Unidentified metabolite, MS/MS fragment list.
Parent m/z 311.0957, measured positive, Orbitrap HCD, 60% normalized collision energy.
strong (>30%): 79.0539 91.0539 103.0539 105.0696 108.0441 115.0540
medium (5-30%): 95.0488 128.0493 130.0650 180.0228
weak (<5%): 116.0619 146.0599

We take [M+H]+, so the intact neutral weighs 311.0957 - 1.0073 = 310.0884 Da.
Within 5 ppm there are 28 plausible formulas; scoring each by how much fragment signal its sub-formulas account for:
C16H14N4OS -1.3 ppm, 100%
C13H12F2N4O3 +2.2 ppm, 97%
C18H15ClN2O +3.7 ppm, 97%
C17H15N2O2P +4.2 ppm, 97%
Fragment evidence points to C16H14N4OS; deviation -1.3 ppm, 12 rings plus double bonds.
With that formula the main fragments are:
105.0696 C8H9+, loss of C8H6N4OS
103.0539 C8H7+, loss of C8H8N4OS
91.0539 C7H7+, loss of C9H8N4OS; benzyl/tropylium
79.0539 C6H7+, loss of C10H8N4OS
Bond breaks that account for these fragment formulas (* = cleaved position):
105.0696 *CCc1ccccc1
103.0539 *CCc1ccccc1
91.0539 *Cc1ccccc1
79.0539 *c1ccccc1
Our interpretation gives 3-(2-methyl-3-furyl)-6-(2-phenylethyl)[1,2,4]triazolo[3,4-b][1,3,4]thiadiazole (C16H14N4OS): Cc1occc1-c1nnc2sc(CCc3ccccc3)nn12
